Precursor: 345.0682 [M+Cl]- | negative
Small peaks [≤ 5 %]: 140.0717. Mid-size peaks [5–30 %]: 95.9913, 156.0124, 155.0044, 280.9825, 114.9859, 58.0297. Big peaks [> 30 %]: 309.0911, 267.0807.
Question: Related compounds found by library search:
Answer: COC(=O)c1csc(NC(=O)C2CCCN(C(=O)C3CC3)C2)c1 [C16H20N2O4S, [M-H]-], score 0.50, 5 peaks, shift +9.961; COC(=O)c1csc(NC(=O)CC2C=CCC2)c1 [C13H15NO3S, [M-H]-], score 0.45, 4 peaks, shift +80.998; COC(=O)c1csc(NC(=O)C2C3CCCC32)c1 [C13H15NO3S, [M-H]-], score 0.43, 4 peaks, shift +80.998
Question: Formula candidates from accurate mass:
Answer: C14H18N2O4S (+0.2 ppm), C22H14O2 (-1.9 ppm), C9H19ClN6O2S (+3.0 ppm), C15H11FN6O (+3.1 ppm); 27 CHNOPSFCl formulas within 5 ppm
Question: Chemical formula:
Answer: C14H18N2O4S
Question: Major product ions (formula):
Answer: 309.0911 C14H17N2O4S-; 267.0807 C12H15N2O3S-; 156.0124 C6H6NO2S-; 95.9913 C4H2NS-; 58.0297 C2H4NO-
Question: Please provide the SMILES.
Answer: COC(=O)c1csc(NC(=O)C2(C)CCN(C(C)=O)C2)c1
Question: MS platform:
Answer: Orbitrap ID-X, MSn scans merged into one pseudo-MS2
Question: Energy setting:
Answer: stepped or merged NCE 15/20/40/60
